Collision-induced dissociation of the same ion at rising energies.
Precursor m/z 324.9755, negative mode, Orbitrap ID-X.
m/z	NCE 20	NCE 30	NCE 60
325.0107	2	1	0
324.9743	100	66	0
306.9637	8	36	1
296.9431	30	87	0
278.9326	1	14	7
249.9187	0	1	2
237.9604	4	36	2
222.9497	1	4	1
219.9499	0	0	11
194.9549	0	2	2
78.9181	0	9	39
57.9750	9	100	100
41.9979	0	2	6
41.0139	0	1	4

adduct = [M-H]-
fragments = 306.9637 C11H8BrN4S-; 296.9431 C9H6BrN4OS-; 278.9326 C9H4BrN4S-; 219.9499 C8H3BrN3-; 78.9181 Br-
formula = C11H11BrN4OS
class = Aryl thioethers
smiles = CCSc1nc(=O)c(-c2cc(Br)ccc2N)n[nH]1
